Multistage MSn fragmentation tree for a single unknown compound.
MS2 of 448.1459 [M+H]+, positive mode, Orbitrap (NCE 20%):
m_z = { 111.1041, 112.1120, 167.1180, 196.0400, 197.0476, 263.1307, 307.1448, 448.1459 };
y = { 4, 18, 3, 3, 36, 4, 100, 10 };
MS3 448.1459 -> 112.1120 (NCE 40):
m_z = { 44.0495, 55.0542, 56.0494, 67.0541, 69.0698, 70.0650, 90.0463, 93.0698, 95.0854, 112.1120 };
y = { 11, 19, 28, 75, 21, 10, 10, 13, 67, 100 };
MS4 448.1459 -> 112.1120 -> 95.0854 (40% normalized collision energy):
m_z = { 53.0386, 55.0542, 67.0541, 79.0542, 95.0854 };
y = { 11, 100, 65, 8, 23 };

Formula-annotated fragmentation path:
C22H27ClN3O3S+ -(C15H13ClN2O3S)-> C7H14N+ -(H3N)-> C7H11+
1. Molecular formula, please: C22H26ClN3O3S
2. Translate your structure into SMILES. Cc1cc(Cl)ccc1N(CC(=O)NN=C1CCCCCC1)S(=O)(=O)c1ccccc1
